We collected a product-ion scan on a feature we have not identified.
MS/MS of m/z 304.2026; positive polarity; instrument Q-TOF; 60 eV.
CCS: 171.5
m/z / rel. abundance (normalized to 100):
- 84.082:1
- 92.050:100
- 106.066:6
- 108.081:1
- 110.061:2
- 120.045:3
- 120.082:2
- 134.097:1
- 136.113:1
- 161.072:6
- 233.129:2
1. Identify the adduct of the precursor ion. [M+H]+
2. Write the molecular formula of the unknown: C17H25N3O2
3. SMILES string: COC1CC(CN2CCCC2)N(C(=O)c2ncccc2C)C1
